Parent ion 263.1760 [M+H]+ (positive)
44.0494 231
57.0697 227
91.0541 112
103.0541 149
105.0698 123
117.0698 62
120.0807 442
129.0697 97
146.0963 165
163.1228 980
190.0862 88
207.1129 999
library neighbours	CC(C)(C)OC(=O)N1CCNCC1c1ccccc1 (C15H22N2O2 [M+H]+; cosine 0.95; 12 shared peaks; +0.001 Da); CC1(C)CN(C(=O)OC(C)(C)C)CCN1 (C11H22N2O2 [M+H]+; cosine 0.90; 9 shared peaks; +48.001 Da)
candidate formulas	C8H22N8S (-0.3 ppm), C12H23FN2O3 (-2.1 ppm), C15H22N2O2 (+2.3 ppm), C13H27O3P (-4.0 ppm), C14H27ClO2 (-4.7 ppm)
formula	C15H22N2O2
neutral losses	C4H8 (butene) to 207.1129, C5H8O2 (a Boc group, as isobutene + CO2) to 163.1228
rdbe	6
smiles	CC(C)(C)OC(=O)N1CCNC(c2ccccc2)C1
instrument	Orbitrap ID-X, MSn scans merged into one pseudo-MS2
collision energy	stepped or merged NCE 15/20/40/60
